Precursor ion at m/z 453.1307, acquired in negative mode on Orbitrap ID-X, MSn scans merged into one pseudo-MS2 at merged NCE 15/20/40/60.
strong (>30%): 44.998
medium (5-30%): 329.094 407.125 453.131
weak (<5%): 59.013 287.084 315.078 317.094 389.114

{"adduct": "[M+HCOO]-", "formula": "C21H25ClO6", "smiles": "CCOc1ccc(Cc2cc(C3OC(CO)C(O)C(O)C3O)ccc2Cl)cc1", "name": "Dapagliflozin"}
